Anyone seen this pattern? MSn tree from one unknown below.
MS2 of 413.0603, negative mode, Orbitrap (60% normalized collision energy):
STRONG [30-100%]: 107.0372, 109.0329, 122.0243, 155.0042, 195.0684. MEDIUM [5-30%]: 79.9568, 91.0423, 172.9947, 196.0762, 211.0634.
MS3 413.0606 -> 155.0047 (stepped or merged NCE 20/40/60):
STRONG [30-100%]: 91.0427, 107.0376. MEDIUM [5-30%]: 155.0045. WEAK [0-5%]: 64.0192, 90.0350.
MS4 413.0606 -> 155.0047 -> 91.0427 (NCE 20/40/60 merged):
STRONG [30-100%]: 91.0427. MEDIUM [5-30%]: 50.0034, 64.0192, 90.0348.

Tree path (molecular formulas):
C20H14FN2O5S- -(C14H9FNO3)-> C6H5NO2S- -(O2S)-> C6H5N-
adduct	[M-H]-
formula	C20H15FN2O5S
name	2-({4-[(4-fluoroanilino)sulfonyl]anilino}carbonyl)benzoic acid
smiles	O=C(O)c1ccccc1C(=O)Nc1ccc(S(=O)(=O)Nc2ccc(F)cc2)cc1
